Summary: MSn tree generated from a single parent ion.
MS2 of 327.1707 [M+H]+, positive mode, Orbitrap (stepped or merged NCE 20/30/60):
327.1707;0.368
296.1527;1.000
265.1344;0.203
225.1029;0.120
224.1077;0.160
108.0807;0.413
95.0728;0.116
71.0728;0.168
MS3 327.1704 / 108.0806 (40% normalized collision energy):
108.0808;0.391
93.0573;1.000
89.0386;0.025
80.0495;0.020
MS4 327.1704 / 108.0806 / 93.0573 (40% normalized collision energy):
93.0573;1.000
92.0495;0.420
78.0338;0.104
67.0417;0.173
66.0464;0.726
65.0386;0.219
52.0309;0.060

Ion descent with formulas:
C19H23N2O3+, minus C12H13NO3 gives C7H10N+, minus CH3 gives C6H7N+
Elemental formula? C19H22N2O3
Which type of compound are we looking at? Organoheterocyclic compounds / Indoles and derivatives
Structure, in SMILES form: CCC1=NC2CC3(C(=O)N(OC)c4ccccc43)C3CC1C2CO3
Putative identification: Humantenmine
Known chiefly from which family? Gelsemiaceae
